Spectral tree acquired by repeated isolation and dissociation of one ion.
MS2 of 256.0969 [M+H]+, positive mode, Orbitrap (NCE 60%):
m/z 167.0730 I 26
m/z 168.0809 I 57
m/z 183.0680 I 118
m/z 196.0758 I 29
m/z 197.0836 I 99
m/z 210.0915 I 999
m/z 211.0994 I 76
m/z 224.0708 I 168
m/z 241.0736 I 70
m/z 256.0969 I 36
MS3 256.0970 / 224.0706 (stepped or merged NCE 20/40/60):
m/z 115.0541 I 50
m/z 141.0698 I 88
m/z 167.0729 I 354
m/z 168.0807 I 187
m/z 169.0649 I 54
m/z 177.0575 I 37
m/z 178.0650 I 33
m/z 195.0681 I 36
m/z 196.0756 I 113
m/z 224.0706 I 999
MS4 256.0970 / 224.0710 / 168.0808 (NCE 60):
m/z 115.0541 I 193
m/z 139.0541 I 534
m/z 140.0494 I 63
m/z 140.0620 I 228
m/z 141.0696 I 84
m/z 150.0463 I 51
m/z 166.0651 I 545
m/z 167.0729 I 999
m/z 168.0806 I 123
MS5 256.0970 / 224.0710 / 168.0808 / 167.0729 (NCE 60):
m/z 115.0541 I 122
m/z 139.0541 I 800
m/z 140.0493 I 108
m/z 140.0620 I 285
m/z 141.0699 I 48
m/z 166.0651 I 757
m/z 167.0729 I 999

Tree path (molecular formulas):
C15H14NO3+, minus CH4O gives C14H10NO2+, minus C2O2 gives C12H10N+, minus H gives C12H9N+
Which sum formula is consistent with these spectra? C15H13NO3
Molecular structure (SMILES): CC(C(=O)O)c1ccc2c(c1)Cc1cccnc1O2
Proper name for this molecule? pranoprofen
